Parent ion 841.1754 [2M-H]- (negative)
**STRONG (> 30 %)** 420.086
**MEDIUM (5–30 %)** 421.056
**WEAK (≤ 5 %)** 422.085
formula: C16H18F3N3O5S
instrument: Bruker timsTOF Pro 2
collision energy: 20/40/60 eV combined
ccs: 262.7
